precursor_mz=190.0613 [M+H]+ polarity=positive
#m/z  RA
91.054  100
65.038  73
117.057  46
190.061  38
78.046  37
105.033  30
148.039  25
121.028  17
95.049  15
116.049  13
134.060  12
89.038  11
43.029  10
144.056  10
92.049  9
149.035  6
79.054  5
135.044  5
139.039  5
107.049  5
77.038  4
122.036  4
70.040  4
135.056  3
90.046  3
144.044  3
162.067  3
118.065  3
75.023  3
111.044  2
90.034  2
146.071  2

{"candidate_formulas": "C9H7N3O2 (+1.0 ppm), C4H10F3N3S (-3.9 ppm), C6H11ClF3N (+4.3 ppm)", "formula": "C9H7N3O2", "fragments": "121.028 C7H5O2+, 105.033 C7H5O+, 78.046 C6H6+", "smiles": "O=C(O)c1cccc(-n2ccnn2)c1", "name": "3-(1H-1,2,3-triazol-1-yl)benzoic acid", "instrument": "Orbitrap ID-X", "collision_energy": "NCE 45"}
